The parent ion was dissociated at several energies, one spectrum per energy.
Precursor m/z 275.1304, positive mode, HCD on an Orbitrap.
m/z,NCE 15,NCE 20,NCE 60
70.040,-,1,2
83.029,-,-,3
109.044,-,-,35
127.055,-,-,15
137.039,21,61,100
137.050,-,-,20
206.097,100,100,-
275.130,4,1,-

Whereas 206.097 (C12H13FNO+) is the most intense fragment under gentle conditions, 137.039 (C8H6FO+) prevails under harsh ones.
{"adduct": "[M+H]+", "fragments": "206.097 C12H13FNO+; 137.039 C8H6FO+; 109.044 C7H6F+", "formula": "C14H15FN4O", "smiles": "Cc1cc(C(=O)NC2CC(n3cncn3)C2)ccc1F"}
